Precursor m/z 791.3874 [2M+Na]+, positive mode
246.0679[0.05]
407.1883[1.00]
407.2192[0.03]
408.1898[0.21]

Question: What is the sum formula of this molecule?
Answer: C21H28N4OS
Question: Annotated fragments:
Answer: 407.1883 C21H28N4NaOS+; 246.0679 C10H13N3NaOS+
Question: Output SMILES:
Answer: Cc1ccc(CC2CN(C(=O)NCCc3csc(N4CCCC4)n3)C2)cc1
Question: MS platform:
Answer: Bruker timsTOF Pro 2
Question: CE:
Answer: stepped 20/40/60 eV
Question: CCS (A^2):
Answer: 284.0
